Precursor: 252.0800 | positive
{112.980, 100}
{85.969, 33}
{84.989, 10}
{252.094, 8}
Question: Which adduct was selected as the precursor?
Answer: [M+H-H2O]+
Question: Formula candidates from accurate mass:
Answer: C11H15N3O3S (-0.5 ppm), C9H9F2N7O (-1.4 ppm), C8H14ClF2N5O (-8.2 ppm); 27 CHNOPSFCl formulas within 10 ppm
Question: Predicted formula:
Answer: C11H15N3O3S
Question: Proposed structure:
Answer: C1CCN(C(=O)c2cnsn2)C(CCC(=O)O)C1
Question: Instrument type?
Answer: Bruker timsTOF Pro 2
Question: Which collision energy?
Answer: stepped 20/40/60 eV
